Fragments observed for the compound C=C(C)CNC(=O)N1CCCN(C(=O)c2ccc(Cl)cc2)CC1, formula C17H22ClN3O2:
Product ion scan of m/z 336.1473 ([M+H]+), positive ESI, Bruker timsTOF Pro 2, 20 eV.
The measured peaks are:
M/Z  rel. int.
138.9950  0.43
180.1501  0.04
196.0532  0.11
239.0952  1.00
265.0746  0.33
336.1481  0.35
